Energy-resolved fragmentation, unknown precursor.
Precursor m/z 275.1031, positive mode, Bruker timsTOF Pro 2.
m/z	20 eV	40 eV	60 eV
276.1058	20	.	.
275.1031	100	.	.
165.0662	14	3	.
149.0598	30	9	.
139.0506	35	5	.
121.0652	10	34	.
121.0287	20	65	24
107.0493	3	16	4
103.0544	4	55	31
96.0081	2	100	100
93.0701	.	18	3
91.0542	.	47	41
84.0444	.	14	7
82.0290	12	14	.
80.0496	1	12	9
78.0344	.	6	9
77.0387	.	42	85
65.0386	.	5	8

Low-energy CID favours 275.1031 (C14H15N2O4+), whereas high-energy CID favours 96.0081 (C4H2NO2+).
Adduct: [M+H]+
Fragments: 165.0662 C8H9N2O2+; 149.0598 C9H9O2+; 139.0506 C6H7N2O2+; 121.0652 C8H9O+; 121.0287 C7H5O2+; 107.0493 C7H7O+; 103.0544 C8H7+; 96.0081 C4H2NO2+
Formula: C14H14N2O4
Smiles: CN(CC1COc2ccccc2O1)C(=O)c1ccon1
